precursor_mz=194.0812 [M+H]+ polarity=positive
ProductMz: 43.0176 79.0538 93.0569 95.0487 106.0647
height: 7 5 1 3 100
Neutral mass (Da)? 193.0739
Proposed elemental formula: C10H11NO3
Give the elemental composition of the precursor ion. C10H12NO3+
Key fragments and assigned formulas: 106.0647 C7H8N+, 79.0538 C6H7+, 43.0176 C2H3O+
Inferred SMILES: CC(=O)Nc1ccc(CC(=O)O)cc1
State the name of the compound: actarit
MS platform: Orbitrap ID-X
Collision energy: NCE 60
